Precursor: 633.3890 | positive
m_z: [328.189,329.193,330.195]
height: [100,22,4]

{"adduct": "[2M+Na]+", "formula": "C18H27NO3", "precursor_ion": "C36H54N2NaO6+", "instrument": "Bruker timsTOF Pro 2", "collision_energy": "40 eV", "ccs": "263.7"}
